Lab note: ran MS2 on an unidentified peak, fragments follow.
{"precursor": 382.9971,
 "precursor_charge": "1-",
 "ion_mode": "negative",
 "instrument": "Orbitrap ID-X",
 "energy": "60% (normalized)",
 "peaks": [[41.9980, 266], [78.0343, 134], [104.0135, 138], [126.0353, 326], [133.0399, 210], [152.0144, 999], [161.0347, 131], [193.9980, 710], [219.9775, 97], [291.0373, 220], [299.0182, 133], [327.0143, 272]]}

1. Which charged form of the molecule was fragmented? [M+Cl]-
2. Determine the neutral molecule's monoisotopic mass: 348.0289
3. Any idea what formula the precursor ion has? C14H9Cl2F4N2O2-
4. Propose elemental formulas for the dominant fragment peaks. 327.0143 C14H7ClF3N2O2-; 291.0373 C14H6F3N2O2-; 193.9980 C7H4ClF3N-; 78.0343 C5H4N-; 41.9980 CNO-
5. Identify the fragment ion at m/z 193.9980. C7H4ClF3N-
6. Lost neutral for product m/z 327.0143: ClFH2
7. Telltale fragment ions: 41.9980 = cyanate
8. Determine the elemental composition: C14H9ClF4N2O2
9. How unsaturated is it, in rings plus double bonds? 9
10. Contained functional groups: phenol; urea; benzene ring; trifluoromethyl; aryl fluoride; aryl chloride
11. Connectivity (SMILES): O=C(Nc1ccc(Cl)c(C(F)(F)F)c1)Nc1ccc(O)cc1F
12. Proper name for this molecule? 1-(4-chloro-3-(trifluoromethyl)phenyl)-3-(2-fluoro-4-hydroxyphenyl)urea
